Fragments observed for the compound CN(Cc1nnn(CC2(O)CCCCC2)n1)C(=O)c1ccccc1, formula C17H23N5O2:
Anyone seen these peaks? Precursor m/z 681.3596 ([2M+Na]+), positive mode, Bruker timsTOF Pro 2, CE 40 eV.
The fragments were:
183.066(3)
226.096(4)
324.169(17)
352.175(100) <C17H23N5NaO2+>
